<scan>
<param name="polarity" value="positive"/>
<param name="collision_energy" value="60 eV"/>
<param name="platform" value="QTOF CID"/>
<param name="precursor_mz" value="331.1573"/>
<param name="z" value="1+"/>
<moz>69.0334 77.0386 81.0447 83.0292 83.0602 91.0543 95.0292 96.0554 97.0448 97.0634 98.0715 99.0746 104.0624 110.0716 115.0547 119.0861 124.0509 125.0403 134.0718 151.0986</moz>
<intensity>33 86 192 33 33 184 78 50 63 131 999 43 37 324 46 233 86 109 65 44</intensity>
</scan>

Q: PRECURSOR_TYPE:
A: [M+H]+
Q: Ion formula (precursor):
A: C17H20FN4O2+
Q: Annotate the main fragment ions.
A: 125.0403 C7H6FO+; 124.0509 C5H6N3O+; 119.0861 C9H11+; 110.0716 C5H8N3+; 98.0715 C4H8N3+; 91.0543 C7H7+; 81.0447 C4H5N2+; 77.0386 C6H5+
Q: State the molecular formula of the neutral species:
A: C17H19FN4O2
Q: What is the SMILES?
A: Cc1cc(NC(=O)CCCOc2ccccc2F)n(CCC#N)n1
